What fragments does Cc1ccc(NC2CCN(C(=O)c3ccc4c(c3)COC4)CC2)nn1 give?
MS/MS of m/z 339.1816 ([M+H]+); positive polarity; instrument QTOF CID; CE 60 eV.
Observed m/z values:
65.0387 3 C5H5+
90.0466 2 C7H6+
91.0543 100 C7H7+
110.0717 5 C5H8N3+
119.0495 69 C8H7O+
147.0447 22 C9H7O2+
CCS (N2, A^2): 184.5
